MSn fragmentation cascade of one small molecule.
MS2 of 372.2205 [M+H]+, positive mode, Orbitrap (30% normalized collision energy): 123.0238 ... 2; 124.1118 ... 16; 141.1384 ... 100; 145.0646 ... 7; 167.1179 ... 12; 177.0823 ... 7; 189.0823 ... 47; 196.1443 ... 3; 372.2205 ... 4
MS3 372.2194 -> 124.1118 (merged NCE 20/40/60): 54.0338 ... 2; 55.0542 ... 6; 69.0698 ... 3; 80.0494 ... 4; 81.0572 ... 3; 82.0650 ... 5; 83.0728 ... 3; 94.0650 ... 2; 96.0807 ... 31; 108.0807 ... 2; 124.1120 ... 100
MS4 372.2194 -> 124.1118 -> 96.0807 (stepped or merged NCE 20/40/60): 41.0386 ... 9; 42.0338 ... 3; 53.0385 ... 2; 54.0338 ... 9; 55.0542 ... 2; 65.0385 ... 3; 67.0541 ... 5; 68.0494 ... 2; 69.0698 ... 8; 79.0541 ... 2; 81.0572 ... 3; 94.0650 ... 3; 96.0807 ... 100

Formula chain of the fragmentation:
C20H27FN5O+ -(C12H13FN4O)-> C8H14N+ -(C2H4)-> C6H10N+
Formula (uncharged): C20H26FN5O. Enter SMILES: Cc1nn(-c2ccc(F)cc2)cc1CNC(=O)NC1CCN2CCCCC12.
